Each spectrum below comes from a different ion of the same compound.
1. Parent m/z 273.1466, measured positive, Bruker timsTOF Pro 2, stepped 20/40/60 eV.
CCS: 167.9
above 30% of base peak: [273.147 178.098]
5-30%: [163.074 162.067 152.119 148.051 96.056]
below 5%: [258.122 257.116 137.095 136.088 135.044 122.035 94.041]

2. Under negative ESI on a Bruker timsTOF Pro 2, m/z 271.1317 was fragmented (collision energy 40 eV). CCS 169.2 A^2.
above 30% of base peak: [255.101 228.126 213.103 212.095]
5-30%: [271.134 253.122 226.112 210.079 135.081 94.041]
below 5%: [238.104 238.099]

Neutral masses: 272.1393 from 273.1466 as [M+H]+; 272.1390 from 271.1317 as [M-H]-.
Q: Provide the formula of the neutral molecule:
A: C13H16N6O
Q: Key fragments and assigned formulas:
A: from the [M-H]- precursor, 255.101 C12H11N6O-, 228.126 C12H14N5-, 226.112 C12H12N5-, 212.095 C11H10N5-, 94.041 C4H4N3-
Q: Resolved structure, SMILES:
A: CC(C)(C)c1ncc(NC(=O)c2nccnc2N)cn1
Q: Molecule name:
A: 3-amino-N-(2-tert-butylpyrimidin-5-yl)pyrazine-2-carboxamide
